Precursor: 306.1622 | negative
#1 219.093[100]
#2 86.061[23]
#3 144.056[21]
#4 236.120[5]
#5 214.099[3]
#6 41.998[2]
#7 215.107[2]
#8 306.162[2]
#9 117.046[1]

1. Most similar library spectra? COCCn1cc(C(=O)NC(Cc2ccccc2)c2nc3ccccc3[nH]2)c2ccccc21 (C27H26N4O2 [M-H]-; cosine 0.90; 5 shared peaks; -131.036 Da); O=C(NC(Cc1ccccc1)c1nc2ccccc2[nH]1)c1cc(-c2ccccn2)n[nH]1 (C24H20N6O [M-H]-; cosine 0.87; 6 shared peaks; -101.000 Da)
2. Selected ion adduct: [M-H]-
3. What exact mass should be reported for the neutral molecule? 307.1685
4. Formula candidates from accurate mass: C16H22FN3O2 (-0.4 ppm), C19H21N3O (+3.3 ppm), C11H22F5N3O (+3.8 ppm), C13H23F2N3O3 (-4.1 ppm), C9H19F2N9O (+4.6 ppm); 9 CHNOPSFCl formulas within 5 ppm
5. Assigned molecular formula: C19H21N3O
6. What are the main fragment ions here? 236.120 C15H14N3-; 219.093 C15H11N2-; 144.056 C8H6N3-; 86.061 C4H8NO-
7. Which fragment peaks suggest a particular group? 41.998 = cyanate
8. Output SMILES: CC(C)C(=O)NC(Cc1ccccc1)c1nc2ccccc2[nH]1
9. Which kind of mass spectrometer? Orbitrap ID-X
10. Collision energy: NCE 45%
